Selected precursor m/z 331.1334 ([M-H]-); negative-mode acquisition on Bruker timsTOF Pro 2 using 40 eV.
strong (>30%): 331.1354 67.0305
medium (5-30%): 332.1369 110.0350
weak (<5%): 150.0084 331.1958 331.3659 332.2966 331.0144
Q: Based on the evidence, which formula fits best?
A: C17H21ClN4O
Q: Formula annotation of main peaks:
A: 110.0350 C4H4N3O-; 67.0305 C3H3N2-
Q: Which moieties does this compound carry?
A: amide, tertiary amine, benzene ring, piperidine, pyrazole, aryl chloride
Q: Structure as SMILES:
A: O=C(NCC1CCN(Cc2ccccc2Cl)CC1)c1cc[nH]n1
